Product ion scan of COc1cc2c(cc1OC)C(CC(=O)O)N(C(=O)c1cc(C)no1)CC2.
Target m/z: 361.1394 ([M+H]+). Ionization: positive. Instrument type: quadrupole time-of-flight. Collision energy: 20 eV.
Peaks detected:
strong (>30%): 217.086 301.118 343.131 [C18H19N2O5+]
medium (5-30%): 189.091 191.109 [C12H15O2+] 216.101 217.094 315.127 317.155 [C17H21N2O4+]
Collision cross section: 279.2
